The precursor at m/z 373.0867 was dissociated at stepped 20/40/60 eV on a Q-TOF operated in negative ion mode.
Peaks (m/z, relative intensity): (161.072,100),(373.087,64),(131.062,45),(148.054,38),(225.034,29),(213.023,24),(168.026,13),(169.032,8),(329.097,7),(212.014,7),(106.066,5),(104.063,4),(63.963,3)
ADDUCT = [M-H]-
NEUTRAL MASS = 374.0936
PRECURSOR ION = C18H17N2O5S-
FRAGMENTS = 329.097 C17H17N2O3S-; 225.034 C9H9N2O3S-; 213.023 C9H9O4S-; 169.032 C8H9O2S-; 168.026 C8H8O2S-; 161.072 C9H9N2O-; 148.054 C9H8O2-; 131.062 C8H7N2-
NEUTRAL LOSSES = CO2 (carbon dioxide) to 329.097
FORMULA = C18H18N2O5S
GROUPS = carboxylic acid; lactam; aniline nitrogen; sulfonamide; benzene ring
SMILES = Cc1cc(C(=O)O)cc(S(=O)(=O)N2CC(=O)N(C)c3ccccc32)c1C
NAME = 3,4-dimethyl-5-[(4-methyl-3-oxo-1,2,3,4-tetrahydroquinoxalin-1-yl)sulfonyl]benzoic acid
